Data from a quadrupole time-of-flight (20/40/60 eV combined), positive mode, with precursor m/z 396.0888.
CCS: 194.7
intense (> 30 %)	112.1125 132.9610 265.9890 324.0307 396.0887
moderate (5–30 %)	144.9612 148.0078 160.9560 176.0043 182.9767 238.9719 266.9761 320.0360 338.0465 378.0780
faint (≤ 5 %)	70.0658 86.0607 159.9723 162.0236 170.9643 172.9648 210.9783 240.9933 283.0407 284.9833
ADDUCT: [M+H]+
NEUTRAL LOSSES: H2O (water) to 378.0780
FORMULA: C18H19Cl2N3O3
SMILES: CC1COC(C)(C)CN1C(=O)c1ccc(Oc2cccc(Cl)c2Cl)nn1
NAME: (5S)-4-[6-(2,3-dichlorophenoxy)pyridazine-3-carbonyl]-2,2,5-trimethylmorpholine
